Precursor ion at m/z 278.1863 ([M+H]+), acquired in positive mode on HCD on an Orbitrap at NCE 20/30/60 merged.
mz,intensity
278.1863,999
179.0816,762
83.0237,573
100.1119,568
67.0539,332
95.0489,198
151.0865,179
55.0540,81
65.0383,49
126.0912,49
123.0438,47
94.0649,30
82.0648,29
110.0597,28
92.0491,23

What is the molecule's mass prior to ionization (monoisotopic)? 277.1790. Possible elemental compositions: C15H23N3O2 (0.0 ppm), C10H24ClN7 (+3.1 ppm), C12H24FN3O3 (-4.1 ppm); 4 CHNOPSFCl formulas within 5 ppm. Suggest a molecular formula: C15H23N3O2. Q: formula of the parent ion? C15H24N3O2+. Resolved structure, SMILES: Cc1noc(C2C(C(=O)N3CCCCCC3)C2(C)C)n1.
